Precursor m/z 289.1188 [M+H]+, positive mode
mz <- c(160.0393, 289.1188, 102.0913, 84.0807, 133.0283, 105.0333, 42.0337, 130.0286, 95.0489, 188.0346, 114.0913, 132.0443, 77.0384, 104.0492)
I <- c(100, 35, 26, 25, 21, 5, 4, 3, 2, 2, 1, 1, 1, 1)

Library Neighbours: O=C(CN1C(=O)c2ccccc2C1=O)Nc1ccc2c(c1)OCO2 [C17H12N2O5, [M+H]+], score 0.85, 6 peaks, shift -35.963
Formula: C15H16N2O4
Diagnostic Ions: 105.0333 = benzoyl
Smiles: CCC1(O)CN(C(=O)CN2C(=O)c3ccccc3C2=O)C1
Instrument: Orbitrap ID-X
Collision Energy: merged NCE 20/30/60
